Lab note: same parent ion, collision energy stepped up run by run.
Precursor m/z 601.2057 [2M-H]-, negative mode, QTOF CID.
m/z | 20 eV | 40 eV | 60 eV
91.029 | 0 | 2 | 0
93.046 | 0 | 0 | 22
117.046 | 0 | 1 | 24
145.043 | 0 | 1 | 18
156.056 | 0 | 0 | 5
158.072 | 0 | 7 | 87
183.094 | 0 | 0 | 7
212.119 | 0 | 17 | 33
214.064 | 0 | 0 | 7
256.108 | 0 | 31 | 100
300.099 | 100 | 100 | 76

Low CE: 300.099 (C15H14N3O4-) most intense. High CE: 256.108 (C14H14N3O2-) most intense.
Question: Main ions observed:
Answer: 300.099 C15H14N3O4-, 256.108 C14H14N3O2-, 212.119 C13H14N3-, 158.072 C9H8N3-, 117.046 C7H5N2-
Question: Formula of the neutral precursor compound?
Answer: C15H15N3O4
Question: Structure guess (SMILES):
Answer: O=C(O)C1CCCN(C(=O)c2cnc3ccccn3c2=O)C1
